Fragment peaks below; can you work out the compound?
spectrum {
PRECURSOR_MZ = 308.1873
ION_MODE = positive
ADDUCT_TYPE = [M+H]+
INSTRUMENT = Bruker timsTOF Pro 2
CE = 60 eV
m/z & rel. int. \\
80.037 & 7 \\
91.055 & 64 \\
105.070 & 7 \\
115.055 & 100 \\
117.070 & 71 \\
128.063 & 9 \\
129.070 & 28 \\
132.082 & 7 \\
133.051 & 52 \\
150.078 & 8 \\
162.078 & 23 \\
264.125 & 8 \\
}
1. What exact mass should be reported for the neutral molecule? 307.1797
2. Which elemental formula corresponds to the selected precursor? C18H22N5+
3. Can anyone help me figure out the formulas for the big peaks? 117.070 C9H9+; 115.055 C9H7+; 91.055 C7H7+
4. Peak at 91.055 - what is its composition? C7H7+
5. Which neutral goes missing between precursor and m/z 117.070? C9H13N5
6. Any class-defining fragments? 91.055 = benzyl/tropylium
7. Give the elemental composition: C18H21N5
8. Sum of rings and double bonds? 11
9. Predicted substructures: aniline nitrogen; benzene ring; pyrazole; pyrimidine
10. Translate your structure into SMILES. CC(C)C1c2ccccc2CCN1c1ncnc2c1cnn2C
